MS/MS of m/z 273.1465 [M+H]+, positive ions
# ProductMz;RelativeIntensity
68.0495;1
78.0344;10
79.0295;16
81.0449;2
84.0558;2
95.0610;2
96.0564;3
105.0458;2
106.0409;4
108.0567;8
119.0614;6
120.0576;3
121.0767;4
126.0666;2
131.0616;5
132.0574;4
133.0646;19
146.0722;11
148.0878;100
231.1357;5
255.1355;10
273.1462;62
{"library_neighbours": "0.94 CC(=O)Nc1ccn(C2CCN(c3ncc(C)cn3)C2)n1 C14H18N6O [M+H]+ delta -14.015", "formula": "C13H16N6O", "fragments": "255.1355 C13H15N6+, 148.0878 C8H10N3+, 146.0722 C8H8N3+, 79.0295 C4H3N2+, 78.0344 C5H4N+", "rdbe": "9", "groups": "amide, pyrrolidine, pyrazole, pyrimidine", "smiles": "CC(=O)Nc1ccn(C2CCN(c3ncccn3)C2)n1", "instrument": "Bruker timsTOF Pro 2", "collision_energy": "stepped 20/40/60 eV", "ccs": "155.3"}
